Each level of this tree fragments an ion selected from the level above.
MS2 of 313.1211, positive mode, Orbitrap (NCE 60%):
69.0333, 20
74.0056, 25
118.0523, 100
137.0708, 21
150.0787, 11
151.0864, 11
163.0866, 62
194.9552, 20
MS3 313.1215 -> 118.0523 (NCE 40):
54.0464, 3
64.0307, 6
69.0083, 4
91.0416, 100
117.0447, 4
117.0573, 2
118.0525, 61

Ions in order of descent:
C14H21N2O4S+ -(C7H15O4S)-> C7H6N2+
- Which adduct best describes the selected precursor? [M+H]+
- Based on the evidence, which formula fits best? C14H20N2O4S
- Propose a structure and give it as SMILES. COc1cc(NS(=O)(=O)C(C)C)ccc1N1CCCC1=O
